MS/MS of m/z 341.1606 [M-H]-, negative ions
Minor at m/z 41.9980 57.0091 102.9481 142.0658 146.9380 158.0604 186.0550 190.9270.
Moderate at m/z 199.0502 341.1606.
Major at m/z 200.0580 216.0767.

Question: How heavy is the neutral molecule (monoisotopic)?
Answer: 342.1692
Question: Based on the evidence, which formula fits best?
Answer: C18H22N4O3
Question: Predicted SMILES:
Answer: Cc1onc(-c2ccccc2)c1C(=O)NNC(=O)NC1CCCCC1
Question: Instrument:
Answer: Orbitrap ID-X
Question: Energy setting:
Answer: stepped or merged NCE 20/30/60
